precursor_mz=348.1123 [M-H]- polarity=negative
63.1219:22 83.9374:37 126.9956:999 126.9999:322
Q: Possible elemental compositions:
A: C17H20ClN3O3 (+0.7 ppm), C14H21ClFN3O4 (-2.5 ppm), C17H19NO7 (+9.8 ppm); 80 CHNOPSFCl formulas within 10 ppm
Q: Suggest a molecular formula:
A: C17H20ClN3O3
Q: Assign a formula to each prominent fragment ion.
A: 126.9956 C6H4ClO-
Q: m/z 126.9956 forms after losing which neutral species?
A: C11H15N3O2
Q: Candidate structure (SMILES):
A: CC1Cc2c(C(=O)NCCOc3ccccc3Cl)n[nH]c2C(C)O1
Q: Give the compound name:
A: rac-(5R,7S)-N-[2-(2-chlorophenoxy)ethyl]-5,7-dimethyl-1H,4H,5H,7H-pyrano[3,4-c]pyrazole-3-carboxamide
Q: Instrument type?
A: Bruker timsTOF Pro 2
Q: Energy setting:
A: 60 eV
Q: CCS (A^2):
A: 199.5
